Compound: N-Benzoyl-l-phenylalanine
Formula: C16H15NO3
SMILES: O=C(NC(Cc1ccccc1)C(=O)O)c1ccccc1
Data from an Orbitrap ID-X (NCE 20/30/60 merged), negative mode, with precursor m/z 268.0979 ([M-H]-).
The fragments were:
41.9980:15 (CNO-)
91.0547:39 (C7H7-)
120.0448:46 (C7H6NO-)
132.0447:9 (C8H6NO-)
133.0526:3 (C8H7NO-)
147.0443:11 (C9H7O2-)
224.1071:61 (C15H14NO-)
268.0968:100 (C16H14NO3-)
